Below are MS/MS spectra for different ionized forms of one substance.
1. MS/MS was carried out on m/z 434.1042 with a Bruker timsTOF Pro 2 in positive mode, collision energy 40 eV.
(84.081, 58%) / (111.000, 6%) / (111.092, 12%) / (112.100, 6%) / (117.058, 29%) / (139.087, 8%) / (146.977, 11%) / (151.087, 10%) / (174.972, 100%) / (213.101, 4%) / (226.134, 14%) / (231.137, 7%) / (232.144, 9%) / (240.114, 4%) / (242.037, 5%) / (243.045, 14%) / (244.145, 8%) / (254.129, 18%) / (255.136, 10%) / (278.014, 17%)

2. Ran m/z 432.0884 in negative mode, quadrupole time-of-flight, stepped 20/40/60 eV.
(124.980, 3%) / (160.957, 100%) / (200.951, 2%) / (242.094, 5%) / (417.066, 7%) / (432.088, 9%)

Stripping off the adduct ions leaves 433.0969 from 434.1042 as [M+H]+, 433.0957 from 432.0884 as [M-H]-.
Formula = C21H21Cl2N3O3
Fragments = from the [M-H]- precursor, 417.066 C20H17Cl2N3O3-, 242.094 C13H12N3O2-, 160.957 C6H3Cl2O-, 124.980 C6H2ClO-
Smiles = CC(C)c1c(NC(=O)COc2cc(Cl)ccc2Cl)c(=O)n(-c2ccccc2)n1C
